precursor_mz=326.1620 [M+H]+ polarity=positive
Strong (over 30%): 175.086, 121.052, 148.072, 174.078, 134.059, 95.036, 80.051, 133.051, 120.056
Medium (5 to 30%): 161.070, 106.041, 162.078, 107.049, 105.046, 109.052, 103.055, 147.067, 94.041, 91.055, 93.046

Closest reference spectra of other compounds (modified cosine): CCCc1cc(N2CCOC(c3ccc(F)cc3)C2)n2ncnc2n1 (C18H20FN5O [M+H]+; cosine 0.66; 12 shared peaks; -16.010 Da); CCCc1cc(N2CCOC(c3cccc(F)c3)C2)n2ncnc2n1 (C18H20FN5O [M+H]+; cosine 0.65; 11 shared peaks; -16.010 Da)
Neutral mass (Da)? 325.1539
What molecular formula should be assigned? C17H19N5O2
Which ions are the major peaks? 174.078 C8H8N5+, 162.078 C7H8N5+, 147.067 C7H7N4+, 134.059 C8H8NO+, 133.051 C6H5N4+, 121.052 C5H5N4+, 107.049 C7H7O+, 103.055 C8H7+
Proposed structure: COCc1cc(N2CCOC(c3ccccc3)C2)n2ncnc2n1
MS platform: Bruker timsTOF Pro 2
Energy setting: 60 eV
CCS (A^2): 179.1
